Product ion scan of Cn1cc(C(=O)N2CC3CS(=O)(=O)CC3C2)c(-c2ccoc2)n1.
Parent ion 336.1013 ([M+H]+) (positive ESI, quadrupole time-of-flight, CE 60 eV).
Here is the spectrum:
strong [>30%]: 147.056 [C8H7N2O+] 175.051 [C9H7N2O2+]. medium [5-30%]: 92.050 [C6H6N+] 106.030 119.061 [C7H7N2+] 134.024. weak [<5%]: 78.034 [C5H4N+] 90.034 [C6H4N+] 118.053 [C7H6N2+].
